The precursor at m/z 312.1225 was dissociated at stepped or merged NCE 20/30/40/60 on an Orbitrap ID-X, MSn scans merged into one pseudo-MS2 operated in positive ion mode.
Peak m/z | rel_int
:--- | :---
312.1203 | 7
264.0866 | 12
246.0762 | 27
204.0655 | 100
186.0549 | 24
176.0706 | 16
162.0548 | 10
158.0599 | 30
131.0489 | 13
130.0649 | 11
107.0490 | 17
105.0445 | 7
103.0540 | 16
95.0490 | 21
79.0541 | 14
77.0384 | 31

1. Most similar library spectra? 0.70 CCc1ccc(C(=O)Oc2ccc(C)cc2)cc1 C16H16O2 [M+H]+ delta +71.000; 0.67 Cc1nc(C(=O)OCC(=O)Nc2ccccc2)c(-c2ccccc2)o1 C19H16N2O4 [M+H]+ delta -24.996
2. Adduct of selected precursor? [M+H]+
3. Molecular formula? C18H17NO4
4. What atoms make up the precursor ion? C18H18NO4+
5. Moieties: ester, imide, benzene ring
6. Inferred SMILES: CC(=O)Oc1ccc(N2C(=O)C3C4C=CC(C4)C3C2=O)c(C)c1
7. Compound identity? 4-(1,3-dioxo-1,3,3a,4,7,7a-hexahydro-2H-4,7-methanoisoindol-2-yl)-3-methylphenyl acetate
